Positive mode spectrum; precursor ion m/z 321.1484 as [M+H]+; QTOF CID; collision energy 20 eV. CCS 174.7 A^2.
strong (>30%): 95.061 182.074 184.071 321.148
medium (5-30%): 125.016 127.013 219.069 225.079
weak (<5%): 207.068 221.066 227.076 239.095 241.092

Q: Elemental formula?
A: C16H21ClN4O
Q: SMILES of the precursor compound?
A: CCN(CC(=O)NCc1cnn(C)c1)Cc1ccccc1Cl
